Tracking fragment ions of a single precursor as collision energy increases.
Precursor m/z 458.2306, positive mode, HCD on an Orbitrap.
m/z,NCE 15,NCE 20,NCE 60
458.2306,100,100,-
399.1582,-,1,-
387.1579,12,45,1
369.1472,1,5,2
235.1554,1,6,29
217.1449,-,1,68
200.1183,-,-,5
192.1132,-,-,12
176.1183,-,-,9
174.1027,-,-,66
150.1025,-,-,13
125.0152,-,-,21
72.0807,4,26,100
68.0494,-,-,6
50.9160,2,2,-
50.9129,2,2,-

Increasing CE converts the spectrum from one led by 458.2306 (C24H33ClN5O2+) to one led by 72.0807 (C4H10N+).
Which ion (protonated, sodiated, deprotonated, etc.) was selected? [M+H]+. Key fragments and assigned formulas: 387.1579 C20H24ClN4O2+; 235.1554 C12H19N4O+; 217.1449 C12H17N4+; 192.1132 C10H14N3O+; 174.1027 C10H12N3+; 150.1025 C8H12N3+; 125.0152 C7H6Cl+; 72.0807 C4H10N+. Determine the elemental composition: C24H32ClN5O2. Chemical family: Diazinanes / Piperazines. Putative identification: Ipatasertib. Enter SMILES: c12ncnc(N3CCN(C(=O)C(CNC(C)C)c4ccc(Cl)cc4)CC3)c1C(C)CC2O.
